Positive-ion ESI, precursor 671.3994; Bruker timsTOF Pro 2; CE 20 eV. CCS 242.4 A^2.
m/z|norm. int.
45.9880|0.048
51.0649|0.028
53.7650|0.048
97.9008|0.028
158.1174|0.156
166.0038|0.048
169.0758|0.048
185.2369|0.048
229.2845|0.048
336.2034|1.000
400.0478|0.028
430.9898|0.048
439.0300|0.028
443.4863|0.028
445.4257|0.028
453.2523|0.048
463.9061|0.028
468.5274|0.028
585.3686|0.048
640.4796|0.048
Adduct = [2M+H]+
Neutral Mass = 335.1957
Formula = C16H25N5O3
Fragments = 336.2034 C16H26N5O3+, 158.1174 C8H16NO2+
Smiles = COC(=O)C1(C)CN(C(=O)NCCc2nnc3n2CCC3)CC1C
